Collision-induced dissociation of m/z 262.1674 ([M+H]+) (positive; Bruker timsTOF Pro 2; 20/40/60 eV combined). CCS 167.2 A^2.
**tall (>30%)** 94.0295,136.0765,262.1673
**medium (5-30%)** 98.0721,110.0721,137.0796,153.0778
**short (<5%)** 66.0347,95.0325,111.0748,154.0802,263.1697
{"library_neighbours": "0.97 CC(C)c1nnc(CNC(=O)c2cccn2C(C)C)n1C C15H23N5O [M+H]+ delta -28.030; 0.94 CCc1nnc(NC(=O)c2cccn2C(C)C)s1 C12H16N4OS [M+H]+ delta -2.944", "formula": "C13H19N5O", "fragments": "153.0778 C6H9N4O+, 136.0765 C8H10NO+, 110.0721 C5H8N3+, 98.0721 C4H8N3+, 94.0295 C5H4NO+, 66.0347 C4H4N+", "rdbe": "7", "name": "N-[(4,5-dimethyl-4H-1,2,4-triazol-3-yl)methyl]-1-(propan-2-yl)-1H-pyrrole-2-carboxamide", "smiles": "CC(C)n1cccc1C(=O)NCc1nnc(C)n1C"}
